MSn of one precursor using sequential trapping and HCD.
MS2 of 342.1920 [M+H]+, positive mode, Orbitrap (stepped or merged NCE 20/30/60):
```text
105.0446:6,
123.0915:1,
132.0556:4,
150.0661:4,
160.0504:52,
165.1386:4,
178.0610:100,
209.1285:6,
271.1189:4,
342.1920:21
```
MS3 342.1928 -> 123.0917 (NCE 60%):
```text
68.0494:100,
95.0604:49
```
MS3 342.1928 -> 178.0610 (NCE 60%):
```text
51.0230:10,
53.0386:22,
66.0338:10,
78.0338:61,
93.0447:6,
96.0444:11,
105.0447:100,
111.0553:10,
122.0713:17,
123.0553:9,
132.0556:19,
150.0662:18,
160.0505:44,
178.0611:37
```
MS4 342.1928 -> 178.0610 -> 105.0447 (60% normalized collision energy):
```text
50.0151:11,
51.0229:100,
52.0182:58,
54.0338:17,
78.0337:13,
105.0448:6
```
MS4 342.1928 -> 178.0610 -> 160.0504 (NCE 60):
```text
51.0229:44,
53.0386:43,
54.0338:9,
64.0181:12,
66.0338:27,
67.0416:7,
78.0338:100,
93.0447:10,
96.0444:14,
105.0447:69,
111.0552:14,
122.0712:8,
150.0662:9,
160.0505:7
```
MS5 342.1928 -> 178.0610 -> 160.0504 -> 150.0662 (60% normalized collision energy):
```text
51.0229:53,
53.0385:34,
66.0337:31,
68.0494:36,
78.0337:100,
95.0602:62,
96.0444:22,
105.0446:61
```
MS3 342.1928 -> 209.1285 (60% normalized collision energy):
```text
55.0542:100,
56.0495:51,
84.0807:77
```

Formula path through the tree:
C18H24N5O2+ -(C11H13N3O2)-> C7H11N2+
C18H24N5O2+ -(C7H7N3)-> C11H17N2O2+
- Formula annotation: C18H23N5O2
- In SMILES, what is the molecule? c1nn2ccc(C)nc2c1C(=O)N1CCCC(C(=O)NCC2CC2)C1
